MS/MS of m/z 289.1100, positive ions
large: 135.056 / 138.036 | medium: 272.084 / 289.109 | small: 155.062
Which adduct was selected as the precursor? [M+H]+. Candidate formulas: C14H13FN4O2 (+1.6 ppm), C10H21FO6S (-5.4 ppm), C10H22Cl2N2O3 (+6.9 ppm), C17H20S2 (+7.2 ppm); 36 CHNOPSFCl formulas within 10 ppm. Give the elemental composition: C14H13FN4O2. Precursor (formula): C14H14FN4O2+. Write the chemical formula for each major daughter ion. 272.084 C14H11FN3O2+, 138.036 C7H5FNO+, 135.056 C7H7N2O+. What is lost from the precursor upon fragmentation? H3N (ammonia) to 272.084. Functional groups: amide, benzene ring, pyrazole, aryl fluoride. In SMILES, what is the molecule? NC(=O)c1ccc(NC(=O)c2cc(C3CC3)[nH]n2)cc1F. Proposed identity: N-(4-carbamoyl-3-fluorophenyl)-5-cyclopropyl-1H-pyrazole-3-carboxamide. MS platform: Bruker timsTOF Pro 2. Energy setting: 20 eV. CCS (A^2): 170.6.
